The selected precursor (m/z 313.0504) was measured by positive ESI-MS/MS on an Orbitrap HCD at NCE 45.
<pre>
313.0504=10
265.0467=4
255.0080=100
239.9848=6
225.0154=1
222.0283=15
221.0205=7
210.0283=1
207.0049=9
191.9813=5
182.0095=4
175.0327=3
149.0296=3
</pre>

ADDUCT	[M+H]+
FORMULA	C13H16N2OS3
FRAGMENTS	255.0080 C10H11N2S3+, 239.9848 C9H8N2S3+, 222.0283 C10H10N2S2+, 221.0205 C10H9N2S2+, 207.0049 C9H7N2S2+
GROUPS	thioether; thiophene; pyrimidine
SMILES	CSc1nc(SC)c2c3c(sc2n1)COC(C)(C)C3
NAME	6,6-dimethyl-2,4-bis(methylsulfanyl)-5,8-dihydro-6H-pyrano[4',3':4,5]thieno[2,3-d]pyrimidine
